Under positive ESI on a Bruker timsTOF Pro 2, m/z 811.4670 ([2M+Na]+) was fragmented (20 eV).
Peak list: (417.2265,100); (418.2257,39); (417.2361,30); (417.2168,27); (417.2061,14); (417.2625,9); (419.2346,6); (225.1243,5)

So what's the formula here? C23H30N4O2. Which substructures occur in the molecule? amide; tertiary amine; aniline nitrogen; benzene ring; piperazine. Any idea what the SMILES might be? Cc1cccc(C)c1NC(=O)CN1CCN(C(=O)c2cccc(N(C)C)c2)CC1.
